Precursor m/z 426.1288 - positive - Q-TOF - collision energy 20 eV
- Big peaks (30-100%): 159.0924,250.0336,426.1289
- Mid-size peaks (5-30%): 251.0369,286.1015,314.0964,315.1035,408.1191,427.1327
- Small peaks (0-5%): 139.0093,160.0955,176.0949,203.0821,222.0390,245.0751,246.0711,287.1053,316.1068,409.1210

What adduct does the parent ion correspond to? [M+H]+
Deduce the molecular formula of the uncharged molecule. C22H20FN3O3S
Tentative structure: Cc1nc(COc2ccc(F)cc2)sc1C(=O)Nc1ccccc1N1CCCC1=O
